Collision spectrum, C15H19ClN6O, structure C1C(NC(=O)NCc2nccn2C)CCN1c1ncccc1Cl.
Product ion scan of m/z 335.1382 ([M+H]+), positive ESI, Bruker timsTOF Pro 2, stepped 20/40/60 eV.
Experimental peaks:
Minor [below 5%]: 335.138 [C15H20ClN6O+],224.058 [C10H11ClN3O+],153.022 [C7H6ClN2+],141.022 [C6H6ClN2+],111.995 [C5H3ClN+]
Intermediate [5-30%]: 198.079 [C9H13ClN3+],181.053 [C9H10ClN2+],112.087 [C5H10N3+]
Dominant [above 30% of base peak]: 138.067 [C6H8N3O+],95.061 [C5H7N2+]
CCS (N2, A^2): 173.6
